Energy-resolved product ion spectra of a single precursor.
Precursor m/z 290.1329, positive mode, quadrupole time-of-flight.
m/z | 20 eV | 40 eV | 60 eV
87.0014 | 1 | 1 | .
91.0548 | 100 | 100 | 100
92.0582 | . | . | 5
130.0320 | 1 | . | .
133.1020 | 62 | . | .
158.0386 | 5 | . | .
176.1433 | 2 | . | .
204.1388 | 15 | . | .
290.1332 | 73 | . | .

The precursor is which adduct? [M+H]+
Annotate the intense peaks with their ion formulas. 204.1388 C13H18NO+; 133.1020 C10H13+; 91.0548 C7H7+
State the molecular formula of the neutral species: C15H19N3OS
Suggested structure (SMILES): CCC(Cc1ccccc1)N(CC)C(=O)c1cnns1
